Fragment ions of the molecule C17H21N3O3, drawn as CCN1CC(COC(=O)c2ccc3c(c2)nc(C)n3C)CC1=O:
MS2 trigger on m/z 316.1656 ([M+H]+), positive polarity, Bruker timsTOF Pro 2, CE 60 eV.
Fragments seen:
strong (>30%): 104.0496 145.0765 191.0822
medium (5-30%): 77.0387 79.0544 106.0654 130.0530 132.0683 147.0919 173.0739
weak (<5%): 78.0343 118.0656 159.0553 176.0585
CCS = 175.8
